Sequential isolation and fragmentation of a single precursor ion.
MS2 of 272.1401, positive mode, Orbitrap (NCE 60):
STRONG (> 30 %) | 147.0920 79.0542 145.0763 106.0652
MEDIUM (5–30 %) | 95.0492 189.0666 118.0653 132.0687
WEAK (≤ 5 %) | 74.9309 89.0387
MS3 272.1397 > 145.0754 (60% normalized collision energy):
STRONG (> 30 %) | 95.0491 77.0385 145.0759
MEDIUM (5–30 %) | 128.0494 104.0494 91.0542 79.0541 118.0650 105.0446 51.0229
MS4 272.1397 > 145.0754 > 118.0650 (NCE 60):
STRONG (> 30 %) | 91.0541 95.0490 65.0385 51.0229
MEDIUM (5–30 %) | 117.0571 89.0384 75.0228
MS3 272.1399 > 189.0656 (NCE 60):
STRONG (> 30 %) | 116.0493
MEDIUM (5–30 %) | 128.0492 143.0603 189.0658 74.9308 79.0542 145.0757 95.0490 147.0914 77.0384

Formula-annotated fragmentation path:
C15H18N3O2+ -(C6H9NO2)-> C9H9N2+ -(CHN)-> C8H8N+
ADDUCT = [M+H]+
FORMULA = C15H17N3O2
SMILES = c1(CC(=O)NC2CCCc3nc(C)ncc32)ccco1
